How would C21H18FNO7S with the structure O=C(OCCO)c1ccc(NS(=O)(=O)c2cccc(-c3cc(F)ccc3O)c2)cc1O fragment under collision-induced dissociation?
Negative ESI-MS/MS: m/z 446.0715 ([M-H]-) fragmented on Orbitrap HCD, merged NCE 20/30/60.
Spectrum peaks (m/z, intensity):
92.014 (3)
153.996 (22) [C6H4NO2S-]
186.048 (12) [C12H7FO-]
197.986 (5) [C7H4NO4S-]
226.067 (8)
302.061 (9)
384.033 (100) [C19H11FNO5S-]
446.070 (22) [C21H17FNO7S-]
